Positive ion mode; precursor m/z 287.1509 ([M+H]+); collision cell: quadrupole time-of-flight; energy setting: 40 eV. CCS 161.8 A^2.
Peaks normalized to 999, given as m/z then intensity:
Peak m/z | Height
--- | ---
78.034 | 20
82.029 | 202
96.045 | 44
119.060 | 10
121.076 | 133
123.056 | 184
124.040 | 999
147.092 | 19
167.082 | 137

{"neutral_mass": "286.1430", "formula": "C15H18N4O2", "rdbe": "9", "smiles": "Cc1nc(C(=O)N2CCN(c3ccccn3)CC2)c(C)o1"}
